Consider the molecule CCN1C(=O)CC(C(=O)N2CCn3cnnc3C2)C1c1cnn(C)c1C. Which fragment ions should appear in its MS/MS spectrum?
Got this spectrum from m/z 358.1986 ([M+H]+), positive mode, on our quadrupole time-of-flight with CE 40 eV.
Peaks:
# large [>30%]
206.129 [C11H16N3O+]	135.092 [C8H11N2+]	161.072 [C9H9N2O+]	163.087 [C9H11N2O+]	138.055 [C7H8NO2+]	234.124 [C12H16N3O2+]	109.077 [C6H9N2+]
# medium [5-30%]
133.076 [C8H9N2+]	149.071 [C8H9N2O+]	152.118 [C8H14N3+]	262.131 [C12H16N5O2+]	125.082 [C5H9N4+]
Collision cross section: 180.2
